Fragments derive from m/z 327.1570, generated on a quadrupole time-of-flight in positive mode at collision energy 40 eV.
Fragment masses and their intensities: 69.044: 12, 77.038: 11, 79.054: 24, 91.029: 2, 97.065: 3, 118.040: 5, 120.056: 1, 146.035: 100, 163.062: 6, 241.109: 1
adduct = [M+H]+
formula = C16H18N6O2
smiles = O=C(NC1CC(Cn2cccn2)CC1O)c1ccc2ncnn2c1
